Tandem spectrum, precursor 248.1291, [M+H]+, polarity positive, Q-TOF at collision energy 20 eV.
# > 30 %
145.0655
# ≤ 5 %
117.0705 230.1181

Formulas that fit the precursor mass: C11H18FNO4 (-0.7 ppm), C14H17NO3 (+4.0 ppm), C12H19F2NS (+4.8 ppm), C9H18ClN5O (+7.4 ppm); 9 CHNOPSFCl formulas within 10 ppm. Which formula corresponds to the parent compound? C14H17NO3. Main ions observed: 230.1181 C14H16NO2+, 145.0655 C10H9O+, 117.0705 C9H9+. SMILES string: CC(CNC(=O)c1cccc2c1CCC2)C(=O)O. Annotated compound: 3-[(2,3-dihydro-1H-inden-4-yl)formamido]-2-methylpropanoic acid.
